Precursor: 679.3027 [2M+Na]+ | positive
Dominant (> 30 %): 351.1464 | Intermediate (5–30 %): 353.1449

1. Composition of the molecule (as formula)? C14H24N4O3S
2. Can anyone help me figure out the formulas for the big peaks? 351.1464 C14H24N4NaO3S+
3. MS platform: Bruker timsTOF Pro 2
4. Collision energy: 40 eV
5. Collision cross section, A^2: 252.4
